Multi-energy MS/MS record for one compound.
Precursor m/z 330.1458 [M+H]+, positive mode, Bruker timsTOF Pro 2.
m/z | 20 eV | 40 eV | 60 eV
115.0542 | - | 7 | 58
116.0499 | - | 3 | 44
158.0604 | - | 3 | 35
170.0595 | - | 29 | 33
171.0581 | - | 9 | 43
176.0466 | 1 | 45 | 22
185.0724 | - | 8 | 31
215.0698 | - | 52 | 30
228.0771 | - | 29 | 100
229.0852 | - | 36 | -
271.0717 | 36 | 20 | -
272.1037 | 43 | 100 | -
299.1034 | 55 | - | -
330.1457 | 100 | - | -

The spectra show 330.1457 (C17H20N3O4+) as the strongest signal at low energy, with 228.0771 (C12H10N3O2+) taking its place at high energy.
formula: C17H19N3O4
smiles: Cc1cc(-c2cc(C(=O)NCCCO)c3c(C)noc3n2)c(C)o1
